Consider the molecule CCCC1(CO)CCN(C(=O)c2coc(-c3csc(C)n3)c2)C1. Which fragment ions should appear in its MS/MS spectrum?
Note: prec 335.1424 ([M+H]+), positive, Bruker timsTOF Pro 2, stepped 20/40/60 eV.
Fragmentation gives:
94.995 17
122.990 4
126.128 3 C8H16N+
136.022 33 C7H6NS+
164.017 34 C8H6NOS+
192.012 85 C9H6NO2S+
335.143 100 C17H23N2O3S+
